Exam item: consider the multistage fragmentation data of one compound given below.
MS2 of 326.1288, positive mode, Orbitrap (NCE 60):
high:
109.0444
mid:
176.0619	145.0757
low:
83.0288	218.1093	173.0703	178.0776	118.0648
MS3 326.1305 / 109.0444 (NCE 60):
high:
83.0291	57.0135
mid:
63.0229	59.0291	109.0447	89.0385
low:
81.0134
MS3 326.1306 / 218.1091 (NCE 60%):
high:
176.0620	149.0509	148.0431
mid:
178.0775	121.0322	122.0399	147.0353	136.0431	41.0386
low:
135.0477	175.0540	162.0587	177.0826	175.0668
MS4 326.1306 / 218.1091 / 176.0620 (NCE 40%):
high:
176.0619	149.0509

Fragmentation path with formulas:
C18H17FN3O2+, minus C11H11N3O2 gives C7H6F+
{"adduct": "[M+H]+", "formula": "C18H16FN3O2", "smiles": "Cc1cc2cc(NC(=O)C(=O)NCc3ccc(F)cc3)ccc2[nH]1"}
